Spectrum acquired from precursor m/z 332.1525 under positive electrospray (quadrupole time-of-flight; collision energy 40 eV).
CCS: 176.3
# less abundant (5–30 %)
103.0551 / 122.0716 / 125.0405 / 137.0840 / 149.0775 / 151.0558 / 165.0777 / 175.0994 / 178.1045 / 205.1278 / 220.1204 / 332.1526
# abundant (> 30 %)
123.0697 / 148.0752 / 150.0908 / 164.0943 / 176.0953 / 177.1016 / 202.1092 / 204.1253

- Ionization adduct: [M+H]+
- Formulas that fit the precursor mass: C8H20ClF2N9O (+1.5 ppm), C16H18FN5O2 (+2.3 ppm), C21H18FN3 (-9.8 ppm); 47 CHNOPSFCl formulas within 10 ppm
- Which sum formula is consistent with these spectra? C16H18FN5O2
- What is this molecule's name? 1-({5-ethyl-[1,2,4]triazolo[1,5-a]pyrimidin-7-yl}amino)-3-(3-fluorophenoxy)propan-2-ol
- Elucidated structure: CCc1cc(NCC(O)COc2cccc(F)c2)n2ncnc2n1
